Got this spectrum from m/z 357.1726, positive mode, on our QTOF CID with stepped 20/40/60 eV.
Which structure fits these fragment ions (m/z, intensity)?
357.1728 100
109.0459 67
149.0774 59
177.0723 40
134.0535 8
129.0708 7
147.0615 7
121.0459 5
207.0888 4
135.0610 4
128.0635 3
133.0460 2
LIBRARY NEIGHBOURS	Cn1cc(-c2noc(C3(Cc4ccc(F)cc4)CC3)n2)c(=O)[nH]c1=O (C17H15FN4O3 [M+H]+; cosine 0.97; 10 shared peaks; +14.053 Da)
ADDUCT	[M+H]+
NEUTRAL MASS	356.1649
FORMULA	C19H21FN4O2
FRAGMENTS	177.0723 C11H10FO+; 149.0774 C10H10F+; 147.0615 C10H8F+; 134.0535 C9H7F+; 109.0459 C7H6F+
NAME	2-amino-6-(1-{1-[(2-fluorophenyl)methyl]cyclopropanecarbonyl}pyrrolidin-3-yl)pyrimidin-4-ol
SMILES	Nc1nc(O)cc(C2CCN(C(=O)C3(Cc4ccccc4F)CC3)C2)n1
